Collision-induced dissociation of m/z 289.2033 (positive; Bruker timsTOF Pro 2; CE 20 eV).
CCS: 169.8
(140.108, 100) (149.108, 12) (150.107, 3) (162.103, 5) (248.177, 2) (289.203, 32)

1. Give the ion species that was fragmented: [M+H]+
2. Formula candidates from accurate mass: C16H24N4O (+3.5 ppm), C11H24F4N4 (+8.0 ppm), C9H21FN10 (+8.9 ppm); 9 CHNOPSFCl formulas within 10 ppm
3. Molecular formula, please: C16H24N4O
4. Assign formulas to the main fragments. 162.103 C9H12N3+, 140.108 C8H14NO+
5. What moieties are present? tertiary amine, morpholine
6. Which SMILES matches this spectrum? C1CN(Cc2nnc(C3CC3)n2C2CC2)C(C2CC2)CO1
